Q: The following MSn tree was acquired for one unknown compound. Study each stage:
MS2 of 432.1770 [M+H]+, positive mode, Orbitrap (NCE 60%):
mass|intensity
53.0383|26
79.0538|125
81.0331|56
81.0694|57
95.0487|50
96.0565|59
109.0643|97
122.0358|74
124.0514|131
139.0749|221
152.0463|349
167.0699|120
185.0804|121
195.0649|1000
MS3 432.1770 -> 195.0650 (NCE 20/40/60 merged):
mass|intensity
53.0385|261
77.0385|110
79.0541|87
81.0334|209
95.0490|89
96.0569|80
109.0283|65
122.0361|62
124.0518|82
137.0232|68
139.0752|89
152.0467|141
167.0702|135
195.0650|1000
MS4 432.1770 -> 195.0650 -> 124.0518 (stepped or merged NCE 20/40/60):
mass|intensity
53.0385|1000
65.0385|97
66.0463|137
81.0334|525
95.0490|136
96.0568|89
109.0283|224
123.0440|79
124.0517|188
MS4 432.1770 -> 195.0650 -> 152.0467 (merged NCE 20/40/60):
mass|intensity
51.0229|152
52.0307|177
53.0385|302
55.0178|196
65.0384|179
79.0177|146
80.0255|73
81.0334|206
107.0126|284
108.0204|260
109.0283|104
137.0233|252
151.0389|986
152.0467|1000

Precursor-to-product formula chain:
C21H26N3O7+ -(C11H15N3O3)-> C10H11O4+ -(C3H3O2)-> C7H8O2+
C21H26N3O7+ -(C11H15N3O3)-> C10H11O4+ -(C2H3O)-> C8H8O3+
FORMULA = C21H25N3O7
SMILES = COc1cc(C(=O)Nc2cc(C(=O)N3CCOCC3)cn(C)c2=O)cc(OC)c1OC
